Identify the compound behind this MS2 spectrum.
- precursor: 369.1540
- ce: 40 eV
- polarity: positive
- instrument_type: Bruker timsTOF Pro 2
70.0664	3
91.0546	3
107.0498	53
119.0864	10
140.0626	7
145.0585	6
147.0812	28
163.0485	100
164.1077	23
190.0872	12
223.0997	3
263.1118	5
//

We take [M+H]+, so the intact neutral weighs 369.1540 - 1.0073 = 368.1467 Da.
Accurate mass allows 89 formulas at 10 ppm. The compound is C17H19F3N4O2 (+1.9 ppm, 9 rings plus double bonds).
Fragment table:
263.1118 C10H14F3N4O+, loss of C7H6O
190.0872 C11H12NO2+, loss of C6H8F3N3
163.0485 C6H6F3N2+, loss of C11H14N2O2
Substructures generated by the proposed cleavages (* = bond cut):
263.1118 *C(C)CN(*)C(=O)NCc1cn(C)nc1C(F)(F)F
190.0872 *C(=O)N1Cc2ccccc2OC(C)C1
163.0485 *Cc1cn(C)nc1C(F)(F)F
The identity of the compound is CC1CN(C(=O)NCc2cn(C)nc2C(F)(F)F)Cc2ccccc2O1, formula C17H19F3N4O2.
